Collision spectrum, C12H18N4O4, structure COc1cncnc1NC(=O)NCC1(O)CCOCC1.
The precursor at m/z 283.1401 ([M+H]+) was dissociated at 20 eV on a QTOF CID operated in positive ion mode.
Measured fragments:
265.1299, 999 / 126.0668, 712 / 97.0654, 329 / 169.0726, 329 / 152.0460, 282 / 114.0920, 264 /
235.1197, 254 / 96.0815, 53 / 283.1403, 37 / 247.1199, 37 / 132.1024, 23
CCS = 164.8
